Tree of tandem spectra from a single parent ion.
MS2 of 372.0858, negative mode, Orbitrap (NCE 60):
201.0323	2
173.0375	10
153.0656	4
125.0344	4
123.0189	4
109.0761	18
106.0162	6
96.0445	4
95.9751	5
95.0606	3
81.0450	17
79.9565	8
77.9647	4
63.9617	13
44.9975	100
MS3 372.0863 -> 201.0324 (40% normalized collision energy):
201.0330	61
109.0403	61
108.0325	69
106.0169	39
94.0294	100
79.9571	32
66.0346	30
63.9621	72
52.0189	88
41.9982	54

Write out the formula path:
C14H18N3O7S- -(C7H9NO4)-> C7H9N2O3S-
Adduct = [M+HCOO]-
Formula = C13H17N3O5S
Smiles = CCN1C=C(C(=O)OCc2c(C)noc2C)C(C)=NS1(=O)=O
Name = (3,5-DIMETHYL-4-ISOXAZOLYL)METHYL 2-ETHYL-5-METHYL-2H-1,2,6-THIADIAZINE-4-CARBOXYLATE 1,1-DIOXIDE
